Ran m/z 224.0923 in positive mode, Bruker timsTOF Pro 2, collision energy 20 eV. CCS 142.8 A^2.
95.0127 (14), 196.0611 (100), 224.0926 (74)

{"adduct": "[M+H-CH3OH]+", "candidate_formulas": "C13H21NS2 (-1.2 ppm), C12H17NO5 (+2.2 ppm), C10H19F2NO2S (+3.1 ppm), C13H18FNOS (+7.5 ppm), C11H18N3O2P (-9.5 ppm); 11 CHNOPSFCl formulas within 10 ppm", "formula": "C12H17NO5", "fragments": "196.0611 C9H10NO4+; 95.0127 C5H3O2+", "smiles": "CCOC(=O)CN(CCOC)C(=O)c1ccoc1", "name": "ethyl 2-[1-(furan-3-yl)-N-(2-methoxyethyl)formamido]acetate"}
